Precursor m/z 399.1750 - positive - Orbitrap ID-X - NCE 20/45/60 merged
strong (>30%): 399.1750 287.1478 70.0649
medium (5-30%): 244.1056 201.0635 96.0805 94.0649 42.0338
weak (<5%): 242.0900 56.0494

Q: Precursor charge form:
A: [M+H]+
Q: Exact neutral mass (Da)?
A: 398.1678
Q: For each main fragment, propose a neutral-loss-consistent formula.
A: 287.1478 C13H18F3N4+; 244.1056 C11H13F3N3+; 201.0635 C9H8F3N2+; 70.0649 C4H8N+; 42.0338 C2H4N+
Q: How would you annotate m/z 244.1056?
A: C11H13F3N3+
Q: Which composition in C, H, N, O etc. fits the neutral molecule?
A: C17H21F3N6O2
Q: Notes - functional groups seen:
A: amide; secondary amine; tertiary amine; piperidine; imidazole; trifluoromethyl
Q: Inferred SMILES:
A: O=C(CN1CCC(c2nc(C(F)(F)F)n3c2CNCC3)CC1)Nc1ccon1
